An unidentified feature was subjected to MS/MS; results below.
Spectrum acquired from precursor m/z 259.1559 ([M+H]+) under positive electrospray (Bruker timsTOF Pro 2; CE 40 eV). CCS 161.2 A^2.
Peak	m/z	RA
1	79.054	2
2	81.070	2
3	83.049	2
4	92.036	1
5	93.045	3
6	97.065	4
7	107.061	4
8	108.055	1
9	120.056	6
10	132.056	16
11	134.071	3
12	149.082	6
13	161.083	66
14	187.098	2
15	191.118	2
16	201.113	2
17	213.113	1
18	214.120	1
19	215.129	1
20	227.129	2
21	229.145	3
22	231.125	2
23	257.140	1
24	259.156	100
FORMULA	C14H18N4O
GROUPS	aniline nitrogen, pyrrolidine, pyrimidine
SMILES	Cc1nc(N2CCC3(CCOC3)C2)c2cc[nH]c2n1
